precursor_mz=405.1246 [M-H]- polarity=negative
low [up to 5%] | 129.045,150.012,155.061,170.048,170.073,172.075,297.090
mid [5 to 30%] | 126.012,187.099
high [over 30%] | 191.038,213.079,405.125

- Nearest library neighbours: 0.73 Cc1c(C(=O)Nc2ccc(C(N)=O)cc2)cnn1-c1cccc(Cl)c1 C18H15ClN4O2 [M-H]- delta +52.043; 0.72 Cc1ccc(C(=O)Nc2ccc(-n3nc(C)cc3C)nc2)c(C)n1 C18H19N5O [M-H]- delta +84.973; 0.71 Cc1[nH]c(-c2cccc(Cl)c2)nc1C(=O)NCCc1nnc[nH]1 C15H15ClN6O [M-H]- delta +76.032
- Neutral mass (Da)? 406.1309
- Which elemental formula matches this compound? C21H19ClN6O
- Record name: 1-(3-chlorophenyl)-5-methyl-N-[2-methyl-5-(5-methyl-1H-1,2,4-triazol-3-yl)phenyl]-1H-pyrazole-4-carboxamide
- SMILES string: Cc1nc(-c2ccc(C)c(NC(=O)c3cnn(-c4cccc(Cl)c4)c3C)c2)n[nH]1
- MS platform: Bruker timsTOF Pro 2
- Collision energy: 20/40/60 eV combined
- Collision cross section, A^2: 208.4
